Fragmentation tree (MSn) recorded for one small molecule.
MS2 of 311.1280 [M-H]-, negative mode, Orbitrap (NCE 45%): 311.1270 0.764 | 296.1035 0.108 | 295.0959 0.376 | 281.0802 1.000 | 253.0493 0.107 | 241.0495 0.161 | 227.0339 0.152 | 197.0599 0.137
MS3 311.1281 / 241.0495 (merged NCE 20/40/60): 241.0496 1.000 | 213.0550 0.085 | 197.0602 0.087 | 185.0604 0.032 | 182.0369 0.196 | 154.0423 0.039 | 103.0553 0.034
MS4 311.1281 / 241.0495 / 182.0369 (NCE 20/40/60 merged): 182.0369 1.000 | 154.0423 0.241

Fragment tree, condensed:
C19H19O4-, minus C5H10 gives C14H9O4-, minus C2H3O2 gives C12H6O2-
formula: C19H20O4
class: Phenylpropanoids and polyketides > Coumarins and derivatives > Pyranocoumarins
smiles: C=CC(C)(C)c1c2c(c(O)c3ccc(=O)oc13)C=CC(C)(C)O2
name: nor-Dentatin
reported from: Clausena excavata, Citrus trifoliata, among others
